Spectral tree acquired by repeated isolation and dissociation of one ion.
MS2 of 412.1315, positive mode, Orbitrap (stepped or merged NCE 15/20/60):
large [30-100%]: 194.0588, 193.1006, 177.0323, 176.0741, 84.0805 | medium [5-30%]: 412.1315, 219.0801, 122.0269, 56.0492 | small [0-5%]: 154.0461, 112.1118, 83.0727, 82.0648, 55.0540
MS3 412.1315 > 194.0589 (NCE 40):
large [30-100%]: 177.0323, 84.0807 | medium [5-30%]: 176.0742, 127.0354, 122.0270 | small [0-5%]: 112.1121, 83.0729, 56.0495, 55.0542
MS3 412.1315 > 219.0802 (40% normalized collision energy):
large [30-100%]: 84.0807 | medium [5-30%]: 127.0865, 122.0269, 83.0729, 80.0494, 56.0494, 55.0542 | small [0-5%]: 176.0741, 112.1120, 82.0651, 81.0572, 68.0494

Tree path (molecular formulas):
C16H22F4N3O3S+ -(C8H14N2O3S)-> C8H8F4N+
- Precursor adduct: [M+H]+
- Determine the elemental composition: C16H21F4N3O3S
- In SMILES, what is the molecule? CCS(=O)(=O)N1CCC(NC(=O)NCc2ccc(F)cc2C(F)(F)F)CC1
